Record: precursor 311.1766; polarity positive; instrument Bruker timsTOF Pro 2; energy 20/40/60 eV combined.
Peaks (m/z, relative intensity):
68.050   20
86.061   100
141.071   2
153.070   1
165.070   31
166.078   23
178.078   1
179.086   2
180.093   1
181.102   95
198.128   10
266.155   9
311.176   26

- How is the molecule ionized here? [M+H]+
- So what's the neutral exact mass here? 310.1681
- What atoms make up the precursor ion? C19H23N2O2+
- Annotate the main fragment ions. 266.155 C18H20NO+, 198.128 C14H16N+, 181.102 C14H13+, 166.078 C13H10+, 165.070 C13H9+, 86.061 C4H8NO+, 68.050 C4H6N+
- What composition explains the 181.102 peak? C14H13+
- Loss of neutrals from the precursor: CH3NO (formamide (or NH3 + CO)) to 266.155
- What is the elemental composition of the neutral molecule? C19H22N2O2
- Hydrogen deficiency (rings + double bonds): 10
- Functional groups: amide; alcohol; secondary amine; benzene ring; pyrrolidine
- Please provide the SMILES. Cc1cccc(-c2cccc(CNC(=O)C3CC(O)CN3)c2)c1
